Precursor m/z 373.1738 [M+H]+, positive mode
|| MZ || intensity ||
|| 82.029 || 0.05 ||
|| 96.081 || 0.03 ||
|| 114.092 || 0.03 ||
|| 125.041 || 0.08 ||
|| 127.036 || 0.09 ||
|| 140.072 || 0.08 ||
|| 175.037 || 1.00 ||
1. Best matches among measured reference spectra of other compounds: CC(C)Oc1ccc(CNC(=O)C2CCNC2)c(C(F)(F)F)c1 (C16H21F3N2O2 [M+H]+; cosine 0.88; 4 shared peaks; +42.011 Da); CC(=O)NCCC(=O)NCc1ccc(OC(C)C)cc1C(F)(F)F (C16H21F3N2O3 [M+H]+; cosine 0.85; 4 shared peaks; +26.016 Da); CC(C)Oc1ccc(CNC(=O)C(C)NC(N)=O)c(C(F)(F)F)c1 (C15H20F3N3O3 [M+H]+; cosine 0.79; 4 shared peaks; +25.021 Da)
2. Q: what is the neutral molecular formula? C18H23F3N2O3
3. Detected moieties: urea; benzene ring; morpholine; trifluoromethyl
4. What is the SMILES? CC(C)Oc1ccc(CNC(=O)N2CC3CCC(C2)O3)c(C(F)(F)F)c1
5. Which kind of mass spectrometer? Bruker timsTOF Pro 2
6. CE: 60 eV
7. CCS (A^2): 186.9
